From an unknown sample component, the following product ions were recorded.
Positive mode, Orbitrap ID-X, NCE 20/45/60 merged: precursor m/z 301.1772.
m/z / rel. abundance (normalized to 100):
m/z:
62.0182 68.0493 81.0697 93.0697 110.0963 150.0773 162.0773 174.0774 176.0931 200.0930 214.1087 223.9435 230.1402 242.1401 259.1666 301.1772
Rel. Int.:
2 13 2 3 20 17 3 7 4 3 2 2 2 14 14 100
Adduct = [M+H]+
Formula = C15H20N6O
Smiles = CC(=O)N1CC2CC(C)N(c3ncnc4ncn(C)c34)C2C1
